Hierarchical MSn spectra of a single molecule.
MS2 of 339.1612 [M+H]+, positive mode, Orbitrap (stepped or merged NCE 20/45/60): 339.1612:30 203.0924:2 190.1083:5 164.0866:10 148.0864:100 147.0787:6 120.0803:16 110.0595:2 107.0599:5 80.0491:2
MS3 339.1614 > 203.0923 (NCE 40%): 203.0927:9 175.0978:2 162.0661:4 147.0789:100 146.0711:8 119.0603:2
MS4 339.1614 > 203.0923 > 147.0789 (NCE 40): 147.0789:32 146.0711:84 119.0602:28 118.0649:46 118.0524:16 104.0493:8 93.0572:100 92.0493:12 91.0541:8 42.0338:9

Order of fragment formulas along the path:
C19H20FN4O+ -(C9H9F)-> C10H11N4O+ -(C2H2NO)-> C8H9N3+
Formula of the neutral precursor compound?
C19H19FN4O
Please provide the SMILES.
Cc1cc(C(=O)N2CCc3cc(F)cc(C)c3C2)c2c(C)[nH]nc2n1
